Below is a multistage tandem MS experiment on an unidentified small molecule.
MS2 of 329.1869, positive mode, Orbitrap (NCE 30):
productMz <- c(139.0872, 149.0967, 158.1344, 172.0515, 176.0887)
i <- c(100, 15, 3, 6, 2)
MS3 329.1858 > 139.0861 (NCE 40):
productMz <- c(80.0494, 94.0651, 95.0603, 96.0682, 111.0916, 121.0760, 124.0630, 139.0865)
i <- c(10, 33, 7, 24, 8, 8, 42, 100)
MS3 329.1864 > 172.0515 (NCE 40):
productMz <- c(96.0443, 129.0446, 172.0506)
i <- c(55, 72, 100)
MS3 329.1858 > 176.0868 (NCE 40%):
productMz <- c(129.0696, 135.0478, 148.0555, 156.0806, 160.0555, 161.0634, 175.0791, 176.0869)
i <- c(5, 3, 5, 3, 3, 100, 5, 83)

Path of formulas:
C19H25N2O3+ -(C12H14O2)-> C7H11N2O+
C19H25N2O3+ -(C8H17N2O)-> C11H8O2+
Adduct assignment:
[M+H]+
Give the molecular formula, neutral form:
C19H24N2O3
Propose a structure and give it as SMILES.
CCC(CC(=O)Nc1c(C)ccn(C)c1=O)c1ccc(OC)cc1
